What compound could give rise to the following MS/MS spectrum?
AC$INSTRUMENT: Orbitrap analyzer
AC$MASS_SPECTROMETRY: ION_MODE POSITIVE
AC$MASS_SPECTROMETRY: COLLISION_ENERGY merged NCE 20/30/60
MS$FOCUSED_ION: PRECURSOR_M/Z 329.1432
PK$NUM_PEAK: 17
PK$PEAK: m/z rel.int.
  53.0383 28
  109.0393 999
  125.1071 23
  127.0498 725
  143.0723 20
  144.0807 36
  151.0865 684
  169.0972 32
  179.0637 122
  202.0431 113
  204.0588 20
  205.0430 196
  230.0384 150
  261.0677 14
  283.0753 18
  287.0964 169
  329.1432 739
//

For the [M+H]+ case the neutral comes to 329.1432 - 1.0073 = 328.1359 Da.
Neutral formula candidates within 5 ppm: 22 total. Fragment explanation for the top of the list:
C17H20N4OS +0.4 ppm, 76%
C16H22ClFN2O2 +1.6 ppm, 77%
C15H22FN2O3P +2.2 ppm, 73%
C14H21FN4O2S -3.1 ppm, 64%
C15H25N2O2PS -4.6 ppm, 63%
Tied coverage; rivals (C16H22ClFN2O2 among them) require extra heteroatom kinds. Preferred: C17H20N4OS, +0.4 ppm, RDBE 10.
Sub-formulas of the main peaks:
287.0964 C14H15N4OS+, loss of propene (C3H6)
205.0430 C10H9N2OS+, loss of C7H12N2
179.0637 C9H11N2S+, loss of C8H10N2O
151.0865 C8H11N2O+, loss of C9H10N2S
109.0393 C5H5N2O+, loss of C12H16N2S
The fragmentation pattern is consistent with Cc1cc(C(=O)Nc2nc3c(C)ccc(C)c3s2)n(C(C)C)n1, formula C17H20N4OS.
